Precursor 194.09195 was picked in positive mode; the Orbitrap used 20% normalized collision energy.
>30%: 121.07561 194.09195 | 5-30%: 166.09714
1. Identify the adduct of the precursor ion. [M+H]+
2. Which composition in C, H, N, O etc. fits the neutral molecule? C9H11N3O2
3. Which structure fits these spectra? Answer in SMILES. c1(N2CCCC2)cc(C(=O)O)ncn1
